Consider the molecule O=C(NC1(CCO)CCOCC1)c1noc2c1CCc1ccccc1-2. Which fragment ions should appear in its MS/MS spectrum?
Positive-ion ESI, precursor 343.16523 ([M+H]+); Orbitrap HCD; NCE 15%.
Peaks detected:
93.06979:5[C7H9+] 140.07059:13[C7H10NO2+] 158.08104:4[C7H12NO3+] 215.08153:100[C12H11N2O2+] 302.14984:62
